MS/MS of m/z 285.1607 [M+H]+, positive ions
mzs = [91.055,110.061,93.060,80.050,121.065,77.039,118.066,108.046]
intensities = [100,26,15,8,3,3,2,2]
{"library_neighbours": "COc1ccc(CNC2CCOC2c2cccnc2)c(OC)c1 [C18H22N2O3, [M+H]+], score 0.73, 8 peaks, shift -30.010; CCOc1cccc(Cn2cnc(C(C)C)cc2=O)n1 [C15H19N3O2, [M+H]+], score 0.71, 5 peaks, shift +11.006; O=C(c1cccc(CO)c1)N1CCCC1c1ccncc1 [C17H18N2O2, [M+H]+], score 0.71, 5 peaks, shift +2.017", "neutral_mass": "284.1525", "formula": "C17H20N2O2", "fragments": "121.065 C8H9O+, 110.061 C6H8NO+, 93.060 C6H7N+, 91.055 C7H7+, 80.050 C5H6N+", "groups": "methoxy; secondary amine; benzene ring; pyridine", "smiles": "O1CCC(NCc2ccccc2OC)C1c1cccnc1", "instrument": "Bruker timsTOF Pro 2", "collision_energy": "60 eV", "ccs": "163.4"}
